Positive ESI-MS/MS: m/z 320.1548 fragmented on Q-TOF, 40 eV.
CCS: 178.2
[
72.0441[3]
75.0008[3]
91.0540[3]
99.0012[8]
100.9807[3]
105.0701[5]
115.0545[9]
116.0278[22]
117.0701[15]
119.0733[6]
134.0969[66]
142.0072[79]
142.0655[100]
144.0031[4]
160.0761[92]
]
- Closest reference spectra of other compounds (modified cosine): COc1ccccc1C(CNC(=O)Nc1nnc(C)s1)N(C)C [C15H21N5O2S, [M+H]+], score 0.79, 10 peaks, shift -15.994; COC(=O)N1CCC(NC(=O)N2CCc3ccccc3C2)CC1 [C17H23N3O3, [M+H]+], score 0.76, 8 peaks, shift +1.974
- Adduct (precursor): [M+H]+
- Elemental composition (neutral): C15H21N5OS
- Major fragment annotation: 160.0761 C10H10NO+, 142.0655 C10H8N+, 142.0072 C4H4N3OS+, 134.0969 C9H12N+, 116.0278 C3H6N3S+
- Diagnostic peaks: 91.0540 = benzyl/tropylium
- Putative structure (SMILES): Cc1ccc(C(CNC(=O)Nc2nnc(C)s2)N(C)C)cc1
